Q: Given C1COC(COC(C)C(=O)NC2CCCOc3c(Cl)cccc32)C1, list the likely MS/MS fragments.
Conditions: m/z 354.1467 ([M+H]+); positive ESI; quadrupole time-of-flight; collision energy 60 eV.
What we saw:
85.0651: 11.0 = C5H9O+; 115.0546: 21.7 = C9H7+; 116.0611: 11.2 = C9H8+; 117.0700: 38.9 = C9H9+; 125.0155: 42.1 = C7H6Cl+; 127.0546: 13.6 = C10H7+; 131.0495: 52.1 = C9H7O+; 141.0107: 25.0 = C7H6ClO+; 145.0651: 65.4 = C10H9O+; 146.0728: 100.0
